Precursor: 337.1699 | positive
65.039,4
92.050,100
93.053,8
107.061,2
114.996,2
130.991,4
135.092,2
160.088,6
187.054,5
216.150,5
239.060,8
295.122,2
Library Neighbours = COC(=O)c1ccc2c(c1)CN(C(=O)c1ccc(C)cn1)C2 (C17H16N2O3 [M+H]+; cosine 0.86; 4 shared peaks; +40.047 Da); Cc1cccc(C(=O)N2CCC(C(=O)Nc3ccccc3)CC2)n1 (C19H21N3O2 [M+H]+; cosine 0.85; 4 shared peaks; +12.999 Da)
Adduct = [M+H]+
Candidate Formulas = C14H18F2N8 (+1.1 ppm), C16H24N4O2S (+1.9 ppm), C19H26FO2P (-8.4 ppm), C16H21FN4O3 (+8.5 ppm), C13H26Cl2N6 (+9.0 ppm); 43 CHNOPSFCl formulas within 10 ppm
Formula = C16H24N4O2S
Fragments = 239.060 C9H11N4O2S+, 187.054 C7H11N2O2S+, 130.991 C3H3N2O2S+, 92.050 C6H6N+
Name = 1-(butan-2-yl)-N-(propan-2-yl)-N-[(pyridin-3-yl)methyl]-1H-imidazole-4-sulfonamide
Smiles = CC(CC)n1cnc(S(=O)(=O)N(Cc2cccnc2)C(C)C)c1
Instrument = Bruker timsTOF Pro 2
Collision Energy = 40 eV
Ccs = 183.1
